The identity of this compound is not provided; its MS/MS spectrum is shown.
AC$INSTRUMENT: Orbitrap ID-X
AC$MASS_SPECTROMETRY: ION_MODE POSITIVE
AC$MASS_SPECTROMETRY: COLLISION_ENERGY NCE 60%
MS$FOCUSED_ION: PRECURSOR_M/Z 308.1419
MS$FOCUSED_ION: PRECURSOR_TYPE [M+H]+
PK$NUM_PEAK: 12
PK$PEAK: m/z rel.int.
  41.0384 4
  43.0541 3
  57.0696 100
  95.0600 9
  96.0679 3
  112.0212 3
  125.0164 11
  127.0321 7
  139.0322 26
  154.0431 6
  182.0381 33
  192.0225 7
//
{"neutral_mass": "307.1354", "precursor_ion": "C15H22N3O2S+", "fragments": "192.0225 C8H6N3OS+, 182.0381 C7H8N3OS+, 154.0431 C6H8N3S+, 139.0322 C6H7N2S+, 125.0164 C5H5N2S+, 57.0696 C4H9+, 41.0384 C3H5+", "diagnostic_ions": "57.0696 = butyl cation", "formula": "C15H21N3O2S", "rdbe": "7", "groups": "amide, thiazole, pyrimidine", "smiles": "CCCC(CCC)C(=O)Nc1c(C)nc2sccn2c1=O"}
